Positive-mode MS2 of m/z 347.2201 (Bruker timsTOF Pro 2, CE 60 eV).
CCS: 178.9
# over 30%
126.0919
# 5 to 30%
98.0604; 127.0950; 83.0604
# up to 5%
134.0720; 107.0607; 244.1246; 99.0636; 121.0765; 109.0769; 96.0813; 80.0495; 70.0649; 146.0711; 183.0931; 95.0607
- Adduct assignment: [M+H]+
- Give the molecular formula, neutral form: C17H26N6O2
- Assign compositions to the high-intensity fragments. 134.0720 C7H8N3+, 126.0919 C7H12NO+, 107.0607 C6H7N2+, 98.0604 C5H8NO+, 83.0604 C4H7N2+
- Putative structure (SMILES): CCN1CCOC(CNC(=O)Cc2cnn(C)c2)C1c1nccn1C
